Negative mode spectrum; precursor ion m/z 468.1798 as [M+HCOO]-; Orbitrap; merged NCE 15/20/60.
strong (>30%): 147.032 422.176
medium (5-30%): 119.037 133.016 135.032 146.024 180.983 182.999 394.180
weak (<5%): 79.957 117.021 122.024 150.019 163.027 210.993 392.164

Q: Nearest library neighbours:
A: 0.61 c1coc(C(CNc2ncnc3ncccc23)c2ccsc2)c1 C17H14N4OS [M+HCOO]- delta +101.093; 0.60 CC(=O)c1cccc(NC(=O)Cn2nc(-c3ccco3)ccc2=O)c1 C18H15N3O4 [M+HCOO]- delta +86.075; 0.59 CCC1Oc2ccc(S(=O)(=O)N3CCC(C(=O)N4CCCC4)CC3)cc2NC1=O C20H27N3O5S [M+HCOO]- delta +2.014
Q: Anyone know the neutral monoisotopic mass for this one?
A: 423.1828
Q: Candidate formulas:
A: C20H29N3O5S (-2.8 ppm), C15H28Cl2FN9 (-3.0 ppm), C26H27F2NS (-3.9 ppm), C17H30ClF4NO4 (+3.9 ppm); 68 CHNOPSFCl formulas within 5 ppm
Q: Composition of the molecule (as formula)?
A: C20H29N3O5S
Q: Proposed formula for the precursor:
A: C21H30N3O7S-
Q: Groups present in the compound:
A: amide; lactam; sulfonamide; benzene ring; piperidine
Q: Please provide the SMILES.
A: CCCN(CCC)C(=O)C1CCN(S(=O)(=O)c2ccc3c(c2)NC(=O)CO3)CC1
